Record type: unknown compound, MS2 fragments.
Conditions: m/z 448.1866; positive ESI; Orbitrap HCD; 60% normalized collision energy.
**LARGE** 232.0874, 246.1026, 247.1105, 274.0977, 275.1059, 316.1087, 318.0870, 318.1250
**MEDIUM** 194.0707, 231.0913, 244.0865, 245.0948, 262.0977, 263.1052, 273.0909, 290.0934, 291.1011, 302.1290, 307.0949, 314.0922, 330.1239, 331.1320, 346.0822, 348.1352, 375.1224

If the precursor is [M+H]+, then M = 448.1866 - 1.0073 = 447.1793 Da.
Considering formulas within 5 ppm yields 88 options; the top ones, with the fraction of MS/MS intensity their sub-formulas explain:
C25H25N3O5 -0.2 ppm, 100%
C15H23F2N9O5 +0.7 ppm, 88%
C18H39ClNO3PS2 -1.0 ppm, 86%
C14H30FN5O8S -1.3 ppm, 83%
C15H31F2N5O4S2 +1.7 ppm, 86%
Fragment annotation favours C25H25N3O5, with a -0.2 ppm error and RDBE of 15.
Explained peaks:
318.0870 C18H12N3O3+, loss of C7H14O2
316.1087 C19H14N3O2+, loss of C6H12O3
274.0977 C17H12N3O+, loss of C8H14O4
246.1026 C16H12N3+, loss of C9H14O5
232.0874 C15H10N3+, loss of C10H16O5
How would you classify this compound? Alkaloids and derivatives / Camptothecins
Name: Gimatecan; Formula: C25H25N3O5; SMILES: CCC1(O)C(=O)OCc2c1cc1n(c2=O)Cc2c-1nc1ccccc1c2C=NOC(C)(C)C
